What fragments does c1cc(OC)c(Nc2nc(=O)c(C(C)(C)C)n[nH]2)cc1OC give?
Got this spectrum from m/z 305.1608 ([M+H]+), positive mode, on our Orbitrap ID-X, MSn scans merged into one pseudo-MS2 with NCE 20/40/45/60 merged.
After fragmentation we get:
305.1610:100 247.1190:13 273.1347:10 139.0628:9 57.0699:8 164.0582:8 99.0917:6 163.0503:5 262.1427:5 190.0612:5 178.0740:4 179.0819:4
